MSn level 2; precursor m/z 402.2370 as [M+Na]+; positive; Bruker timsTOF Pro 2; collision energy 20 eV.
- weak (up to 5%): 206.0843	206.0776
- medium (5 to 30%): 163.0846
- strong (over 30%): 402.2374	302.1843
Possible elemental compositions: C20H33N3O4 (+1.8 ppm), C13H30FN9O3 (+5.8 ppm), C18H32F3N3O2 (+8.2 ppm), C16H29N9O2 (+8.9 ppm); 28 CHNOPSFCl formulas within 10 ppm. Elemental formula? C20H33N3O4. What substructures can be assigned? amide, carbamate. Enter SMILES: Cc1noc(C)c1CN(C)C(=O)C1(NC(=O)OC(C)(C)C)CCC(C)CC1.
